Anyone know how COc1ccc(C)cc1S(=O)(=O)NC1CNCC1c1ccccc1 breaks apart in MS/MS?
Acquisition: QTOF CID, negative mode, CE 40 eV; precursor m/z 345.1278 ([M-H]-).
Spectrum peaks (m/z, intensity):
- Tall: 185.0272 [C8H9O3S-] 200.0388 [C8H10NO3S-]
- Medium: 91.0569 [C7H7-] 116.0553 121.0518 121.0638 122.0376 122.0411 122.0669 155.0178 [C7H7O2S-] 171.0102 200.0327
CCS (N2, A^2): 179.8
